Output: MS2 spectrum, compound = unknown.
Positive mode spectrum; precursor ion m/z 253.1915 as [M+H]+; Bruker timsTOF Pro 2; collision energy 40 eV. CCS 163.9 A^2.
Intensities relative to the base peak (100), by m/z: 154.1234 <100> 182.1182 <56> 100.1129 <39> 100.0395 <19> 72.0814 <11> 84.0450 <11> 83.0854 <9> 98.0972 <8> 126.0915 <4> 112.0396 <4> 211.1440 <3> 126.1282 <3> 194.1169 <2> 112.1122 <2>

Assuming [M+H]+, what neutral mass results? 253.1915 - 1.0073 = 252.1842 Da.
Against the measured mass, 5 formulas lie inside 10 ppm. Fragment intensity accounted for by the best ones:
C7H24N8S -1.0 ppm, 48%
C14H24N2O2 +1.8 ppm, 100%
C9H25ClN6 +5.2 ppm, 43%
C7H21FN8O +7.9 ppm, 28%
Flag: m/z 154.1234 has no C7H24N8S-derived formula; C14H24N2O2 gives C9H16NO+.
Taking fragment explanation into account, C14H24N2O2 ranks highest (+1.8 ppm; RDBE 4).
Observed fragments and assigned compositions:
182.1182 C10H16NO2+, loss of C4H9N
154.1234 C9H16NO+, loss of C5H9NO
100.1129 C6H14N+, loss of C8H11NO2
100.0395 C4H6NO2+, loss of C10H19N
72.0814 C4H10N+, loss of C10H15NO2
For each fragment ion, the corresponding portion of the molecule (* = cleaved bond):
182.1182 *C(=O)CC(*)C(=O)N1CCC(C)(C)C1
100.1129 *N1CCC(C)(C)C1
72.0814 *CN(*)C(C)C
Here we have 4-(3,3-dimethylpyrrolidine-1-carbonyl)-1-(propan-2-yl)pyrrolidin-2-one, C14H24N2O2, whose SMILES is CC(C)N1CC(C(=O)N2CCC(C)(C)C2)CC1=O.
